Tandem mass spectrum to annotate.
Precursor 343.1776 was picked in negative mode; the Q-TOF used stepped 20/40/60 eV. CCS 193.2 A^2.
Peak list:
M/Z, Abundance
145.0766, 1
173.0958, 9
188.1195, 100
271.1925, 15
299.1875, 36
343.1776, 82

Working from [M-H]-: M = 343.1776 + 1.0073 = 344.1849 Da.
Searched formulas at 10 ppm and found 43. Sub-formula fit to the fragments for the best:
C18H24N4O3 +0.1 ppm, 100%
C15H25FN4O4 -3.2 ppm, 100%
C16H29N2O4P -4.7 ppm, 100%
Coverage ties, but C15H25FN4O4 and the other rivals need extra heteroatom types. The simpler C18H24N4O3 is right (+0.1 ppm; RDBE 9).
Annotated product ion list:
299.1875 C17H23N4O-, loss of carbon dioxide (CO2)
271.1925 C16H23N4-, loss of C2O3
188.1195 C11H14N3-, loss of C7H9NO3
Fragment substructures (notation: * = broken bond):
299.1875 *C1(NC(=O)c2cc(C(C)C)nc3c2c(C)nn3C)CCCC1
188.1195 *c1cc(C(C)C)nc2c1c(C)nn2C
So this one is 1-[1,3-dimethyl-6-(propan-2-yl)-1H-pyrazolo[3,4-b]pyridine-4-amido]cyclopentane-1-carboxylic acid, C18H24N4O3, with SMILES Cc1nn(C)c2nc(C(C)C)cc(C(=O)NC3(C(=O)O)CCCC3)c12.
